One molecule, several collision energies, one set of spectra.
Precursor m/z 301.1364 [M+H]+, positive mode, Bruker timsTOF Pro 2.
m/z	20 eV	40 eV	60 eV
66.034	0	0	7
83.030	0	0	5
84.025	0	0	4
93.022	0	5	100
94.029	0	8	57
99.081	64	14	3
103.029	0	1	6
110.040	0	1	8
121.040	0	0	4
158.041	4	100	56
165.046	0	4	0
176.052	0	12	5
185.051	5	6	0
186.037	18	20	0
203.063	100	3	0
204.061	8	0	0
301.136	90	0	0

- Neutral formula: C14H18F2N2O3
- Report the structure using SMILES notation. CC1(NC(=O)c2cccc(OCC(F)F)n2)CCCOC1
